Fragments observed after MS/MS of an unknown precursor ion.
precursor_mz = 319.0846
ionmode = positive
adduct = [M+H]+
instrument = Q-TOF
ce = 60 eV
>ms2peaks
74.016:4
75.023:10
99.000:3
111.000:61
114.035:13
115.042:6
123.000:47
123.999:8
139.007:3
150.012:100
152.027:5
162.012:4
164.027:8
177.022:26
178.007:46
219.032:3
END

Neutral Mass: 318.0771
Precursor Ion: C16H16ClN2O3+
Fragments: 178.007 C9H5ClNO+; 177.022 C9H6ClN2+; 164.027 C9H7ClN+; 152.027 C8H7ClN+; 150.012 C8H5ClN+; 111.000 C6H4Cl+; 75.023 C6H3+; 74.016 C6H2+
Formula: C16H15ClN2O3
Rdbe: 10
Groups: amide; benzene ring; aryl chloride
Name: 1-[3-(2-chlorophenyl)-5-methyl-1,2-oxazole-4-carbonyl]-6-oxa-1-azaspiro[3.3]heptane
Smiles: Cc1onc(-c2ccccc2Cl)c1C(=O)N1CCC12COC2
